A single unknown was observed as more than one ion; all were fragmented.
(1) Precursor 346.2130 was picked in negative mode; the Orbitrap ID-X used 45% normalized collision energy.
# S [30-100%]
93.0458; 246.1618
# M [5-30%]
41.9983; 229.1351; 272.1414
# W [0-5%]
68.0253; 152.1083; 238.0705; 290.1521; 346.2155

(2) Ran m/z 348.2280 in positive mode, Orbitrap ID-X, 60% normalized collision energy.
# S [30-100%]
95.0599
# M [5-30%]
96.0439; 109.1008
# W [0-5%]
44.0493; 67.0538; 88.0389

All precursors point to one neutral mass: 347.2203 from 346.2130 as [M-H]-; 347.2207 from 348.2280 as [M+H]+.
formula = C19H29N3O3
fragments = from the [M-H]- precursor, 272.1414 C15H18N3O2-, 246.1618 C14H20N3O-, 229.1351 C14H17N2O-, 93.0458 C5H5N2-, 41.9983 CNO-
smiles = CC(NC(=O)OC(C)(C)C)C1CCC(C(=O)Nc2ccncc2)CC1
